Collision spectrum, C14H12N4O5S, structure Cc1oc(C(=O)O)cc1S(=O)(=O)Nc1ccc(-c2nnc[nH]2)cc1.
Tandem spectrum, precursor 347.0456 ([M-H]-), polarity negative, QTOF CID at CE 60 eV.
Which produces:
ABUNDANT (30-100%): 158.0601 81.0350 159.0675 129.0458 | LESS ABUNDANT (5-30%): 131.0492 117.0459 117.0489 131.0597
Ion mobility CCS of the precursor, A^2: 169.1
